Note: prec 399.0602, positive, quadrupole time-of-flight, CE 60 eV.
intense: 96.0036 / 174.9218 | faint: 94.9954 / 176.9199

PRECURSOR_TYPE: [M+H]+. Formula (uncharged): C14H19BrN6OS. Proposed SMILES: NCCn1cc(C(=O)N2CCN(Cc3ccc(Br)s3)CC2)nn1.
